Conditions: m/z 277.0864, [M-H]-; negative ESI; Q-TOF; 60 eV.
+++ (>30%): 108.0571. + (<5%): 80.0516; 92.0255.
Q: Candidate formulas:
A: C8H12F2N6O3 (-0.8 ppm), C13H15ClN4O (+0.9 ppm), C10H16ClFN4O2 (-3.3 ppm), C16H13F3O (+6.6 ppm), C10H18F4O2S (-9.7 ppm); 33 CHNOPSFCl formulas within 10 ppm
Q: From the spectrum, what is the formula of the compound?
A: C13H15ClN4O
Q: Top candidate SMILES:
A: CC(C)(NC(=O)c1cc(Cl)ccc1C)c1nnc[nH]1
